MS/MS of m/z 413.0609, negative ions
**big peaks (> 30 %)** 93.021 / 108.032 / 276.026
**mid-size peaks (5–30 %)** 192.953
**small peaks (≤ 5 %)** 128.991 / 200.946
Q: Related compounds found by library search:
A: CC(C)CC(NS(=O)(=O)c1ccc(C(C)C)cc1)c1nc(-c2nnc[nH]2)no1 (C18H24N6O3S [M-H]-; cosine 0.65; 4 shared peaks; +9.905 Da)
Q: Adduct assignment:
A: [M-H]-
Q: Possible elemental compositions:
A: C15H16ClFN6O3S (+1.1 ppm), C13H17F6O6P (+3.6 ppm), C11H20F2O12S (+9.2 ppm); 285 CHNOPSFCl formulas within 10 ppm
Q: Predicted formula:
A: C15H16ClFN6O3S
Q: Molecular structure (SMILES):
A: CC(C)CC(NS(=O)(=O)c1ccc(F)c(Cl)c1)c1nc(-c2nnc[nH]2)no1
Q: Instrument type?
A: Bruker timsTOF Pro 2
Q: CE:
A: 40 eV
Q: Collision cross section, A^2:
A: 186.5
